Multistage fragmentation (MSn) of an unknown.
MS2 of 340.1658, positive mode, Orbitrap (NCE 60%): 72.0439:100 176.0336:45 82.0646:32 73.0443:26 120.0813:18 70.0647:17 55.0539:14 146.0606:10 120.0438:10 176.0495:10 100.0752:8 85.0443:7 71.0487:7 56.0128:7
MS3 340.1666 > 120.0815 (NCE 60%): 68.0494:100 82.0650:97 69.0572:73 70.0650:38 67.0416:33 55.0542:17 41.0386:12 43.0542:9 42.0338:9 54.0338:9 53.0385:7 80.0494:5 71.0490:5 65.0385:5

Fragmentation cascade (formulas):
C16H23FN3O4+ -(C11H12N2O3)-> C5H11FNO+
{"adduct": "[M+H]+", "formula": "C16H22FN3O4", "smiles": "O(C)c1cc(C(=O)N(C)C)ccc1NC(=O)N1CCC(F)(CO)C1"}
